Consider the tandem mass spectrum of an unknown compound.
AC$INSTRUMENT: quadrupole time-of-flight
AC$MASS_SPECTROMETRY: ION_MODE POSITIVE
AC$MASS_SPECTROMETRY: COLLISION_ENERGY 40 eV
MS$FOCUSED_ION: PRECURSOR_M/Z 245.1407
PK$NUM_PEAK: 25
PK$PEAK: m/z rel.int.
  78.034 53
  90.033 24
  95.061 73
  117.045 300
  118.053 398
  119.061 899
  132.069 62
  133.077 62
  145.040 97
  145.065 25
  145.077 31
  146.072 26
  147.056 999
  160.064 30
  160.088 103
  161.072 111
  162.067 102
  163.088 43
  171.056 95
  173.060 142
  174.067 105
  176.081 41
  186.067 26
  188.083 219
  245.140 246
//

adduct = [M+H]+
formula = C13H16N4O
smiles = CC1CNCCN1C(=O)c1ccc2nccn2c1
